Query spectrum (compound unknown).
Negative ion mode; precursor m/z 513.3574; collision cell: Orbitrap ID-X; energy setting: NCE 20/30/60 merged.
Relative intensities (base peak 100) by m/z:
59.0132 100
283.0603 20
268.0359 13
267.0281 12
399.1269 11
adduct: [M-H]-
neutral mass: 514.3658
precursor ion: C32H49O5-
fragments: 59.0132 C2H3O2-
diagnostic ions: 59.0132 = acetate or sugar cross-ring ion
formula: C32H50O5
rdbe: 8
class: Lipids and lipid-like molecules > Prenol lipids
groups: carboxylic acid, ester, alcohol
smiles: CC(=O)OC1CCC2(C)C(CCC3(C)C2C(O)C=C2C4C(C)C(C)CCC4(C)CCC23C)C1(C)C(=O)O
name: 3-O-acetyl-11-hydroxy-beta-boswellic acid
reported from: Boswellia sacra
